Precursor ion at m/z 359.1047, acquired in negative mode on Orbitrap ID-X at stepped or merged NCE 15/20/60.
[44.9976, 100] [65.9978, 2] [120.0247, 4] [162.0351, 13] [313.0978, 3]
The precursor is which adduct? [M+HCOO]-
Molecular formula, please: C17H15FN2O3
Determine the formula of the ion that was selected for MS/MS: C18H16FN2O5-
Neutral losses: CH2O2 (formic acid from the adduct) to 313.0978
Structural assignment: c1(C)cc(C(=O)NCc2cc(-c3ccc(F)cc3)on2)c(C)o1
